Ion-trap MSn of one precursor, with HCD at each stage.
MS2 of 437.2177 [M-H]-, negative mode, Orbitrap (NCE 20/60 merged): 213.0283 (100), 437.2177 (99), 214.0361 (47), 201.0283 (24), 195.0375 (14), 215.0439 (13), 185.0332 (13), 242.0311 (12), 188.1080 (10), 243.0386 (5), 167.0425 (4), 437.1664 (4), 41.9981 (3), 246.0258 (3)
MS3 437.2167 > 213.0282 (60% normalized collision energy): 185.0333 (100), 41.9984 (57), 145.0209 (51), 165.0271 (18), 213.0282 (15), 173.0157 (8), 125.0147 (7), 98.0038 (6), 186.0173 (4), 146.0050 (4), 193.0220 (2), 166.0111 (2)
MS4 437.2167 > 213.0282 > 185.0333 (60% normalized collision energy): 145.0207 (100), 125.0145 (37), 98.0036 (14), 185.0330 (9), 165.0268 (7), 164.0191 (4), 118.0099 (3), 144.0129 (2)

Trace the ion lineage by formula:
C22H28F3N4O2- -(C13H24N2O)-> C9H4F3N2O- -(CO)-> C8H4F3N2-
Determine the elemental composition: C22H29F3N4O2. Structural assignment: CC(C(=O)N1CC(=O)Nc2cc(C(F)(F)F)ccc21)N1CCCC2(CCN(C)CC2)C1.
